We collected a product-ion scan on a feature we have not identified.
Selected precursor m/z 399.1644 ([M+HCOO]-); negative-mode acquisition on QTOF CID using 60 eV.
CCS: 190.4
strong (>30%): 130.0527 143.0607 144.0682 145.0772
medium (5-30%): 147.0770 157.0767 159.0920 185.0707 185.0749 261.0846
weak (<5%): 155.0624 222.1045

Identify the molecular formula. C17H21F3N4O
Identify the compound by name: 1-[5-amino-2-(trifluoromethyl)piperidin-1-yl]-2-(2-ethyl-1H-1,3-benzodiazol-1-yl)ethan-1-one
Structure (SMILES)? CCc1nc2ccccc2n1CC(=O)N1CC(N)CCC1C(F)(F)F
